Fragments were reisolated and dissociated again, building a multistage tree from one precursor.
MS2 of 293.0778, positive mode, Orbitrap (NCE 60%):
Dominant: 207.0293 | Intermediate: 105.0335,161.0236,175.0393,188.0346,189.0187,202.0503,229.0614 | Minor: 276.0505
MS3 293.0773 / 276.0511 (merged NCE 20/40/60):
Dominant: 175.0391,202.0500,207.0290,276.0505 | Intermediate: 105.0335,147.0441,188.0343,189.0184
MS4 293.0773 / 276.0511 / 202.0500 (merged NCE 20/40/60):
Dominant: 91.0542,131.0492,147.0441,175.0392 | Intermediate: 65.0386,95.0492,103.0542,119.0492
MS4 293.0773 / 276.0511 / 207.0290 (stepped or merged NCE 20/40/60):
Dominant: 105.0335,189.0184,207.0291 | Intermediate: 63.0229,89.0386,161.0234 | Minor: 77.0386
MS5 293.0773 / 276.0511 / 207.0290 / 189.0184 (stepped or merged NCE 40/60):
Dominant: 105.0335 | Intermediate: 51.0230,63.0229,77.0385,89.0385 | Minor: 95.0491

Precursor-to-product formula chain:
C13H13N2O6+, minus H3N gives C13H10NO6+, minus C2H2O3 gives C11H8NO3+
- Which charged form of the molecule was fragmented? [M+H]+
- Composition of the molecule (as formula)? C13H12N2O6
- Name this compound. HADA
- SMILES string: NC(CNC(=O)c1cc2ccc(O)cc2oc1=O)C(=O)O
